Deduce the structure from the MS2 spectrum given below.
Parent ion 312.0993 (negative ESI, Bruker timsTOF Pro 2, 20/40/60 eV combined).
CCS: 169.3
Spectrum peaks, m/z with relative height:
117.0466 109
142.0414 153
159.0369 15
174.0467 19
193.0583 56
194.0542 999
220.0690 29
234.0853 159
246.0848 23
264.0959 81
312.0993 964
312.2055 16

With [M-H]- as the ion type, we get M = 312.0993 + 1.0073 = 313.1066.
Formula: C14H17F2N3OS, +1.7 ppm, RDBE 7 (one of 45 candidates at 10 ppm).
Subformula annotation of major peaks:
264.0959 C13H12F2N3O-, loss of methanethiol (CH4S)
234.0853 C12H10F2N3-, loss of C2H6OS
194.0542 C9H6F2N3-, loss of C5H10OS
193.0583 C10H7F2N2-, loss of C4H9NOS
142.0414 C8H4N3-, loss of C6H12F2OS
Fragment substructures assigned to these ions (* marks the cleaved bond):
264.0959 *C(CO)C(C)Nc1nc(C(F)F)nc2ccccc12
234.0853 *C(*)C(C)Nc1nc(C(F)F)nc2ccccc12
194.0542 *Nc1nc(C(F)F)nc2ccccc12
142.0414 *Nc1nc(*)nc2ccccc12
The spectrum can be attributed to 3-{[2-(difluoromethyl)quinazolin-4-yl]amino}-2-(methylsulfanyl)butan-1-ol, C14H17F2N3OS, CSC(CO)C(C)Nc1nc(C(F)F)nc2ccccc12.
